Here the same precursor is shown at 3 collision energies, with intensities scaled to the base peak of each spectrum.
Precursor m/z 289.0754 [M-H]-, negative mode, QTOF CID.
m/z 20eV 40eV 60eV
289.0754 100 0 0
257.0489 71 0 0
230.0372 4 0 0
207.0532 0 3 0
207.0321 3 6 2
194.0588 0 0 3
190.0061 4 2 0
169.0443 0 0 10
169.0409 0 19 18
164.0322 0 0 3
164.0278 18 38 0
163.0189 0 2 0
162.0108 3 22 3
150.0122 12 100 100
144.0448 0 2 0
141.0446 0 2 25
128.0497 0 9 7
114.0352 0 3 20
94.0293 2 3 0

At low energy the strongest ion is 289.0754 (C15H14ClN2O2-), but at high energy 150.0122 (C8H5ClN-) outgrows it.
fragments	257.0489 C14H10ClN2O-; 169.0409 C10H5N2O-; 164.0278 C9H7ClN-; 162.0108 C9H5ClN-; 150.0122 C8H5ClN-; 114.0352 C8H4N-
formula	C15H15ClN2O2
smiles	C#CC(COC)NC(=O)Cc1c[nH]c2cccc(Cl)c12
name	2-(4-chloro-1H-indol-3-yl)-N-(1-methoxybut-3-yn-2-yl)acetamide
